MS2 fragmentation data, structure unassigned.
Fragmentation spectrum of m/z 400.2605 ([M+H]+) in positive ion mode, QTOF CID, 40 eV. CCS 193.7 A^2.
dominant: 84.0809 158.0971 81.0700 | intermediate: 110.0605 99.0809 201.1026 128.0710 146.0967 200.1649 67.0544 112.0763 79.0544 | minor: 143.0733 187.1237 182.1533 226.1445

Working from [M+H]+: M = 400.2605 - 1.0073 = 399.2532 Da.
Accurate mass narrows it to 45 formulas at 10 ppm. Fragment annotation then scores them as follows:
C16H33N9OS +0.9 ppm, 92%
C23H33N3O3 +2.6 ppm, 99%
C17H34N7O2P +5.2 ppm, 95%
C16H30FN9O2 +6.4 ppm, 94%
best_formula=C23H33N3O3 ppm_error=+2.6 rdbe=9
Main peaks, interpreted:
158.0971 C11H12N+, loss of C12H22N2O3
110.0605 C6H8NO+, loss of C17H26N2O2
99.0809 C6H11O+, loss of C17H23N3O2
84.0809 C5H10N+, loss of C18H24N2O3; tetrahydropyridinium (piperidine type)
81.0700 C6H9+, loss of C17H25N3O3
Solution: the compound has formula C23H33N3O3 and SMILES N(CCc1c[nH]c2c(C)cccc12)C(=O)N1CCC(OCC2CCCCO2)CC1.
